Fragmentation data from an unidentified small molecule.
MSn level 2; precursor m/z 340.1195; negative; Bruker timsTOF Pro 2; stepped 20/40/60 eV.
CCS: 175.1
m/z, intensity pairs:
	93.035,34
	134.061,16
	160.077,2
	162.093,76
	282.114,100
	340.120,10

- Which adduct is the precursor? [M-H]-
- Give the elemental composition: C19H19NO5
- Deduced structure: c1(O)cccc2c1N(C(=O)c1ccc(OCC(=O)O)cc1)CCC2C
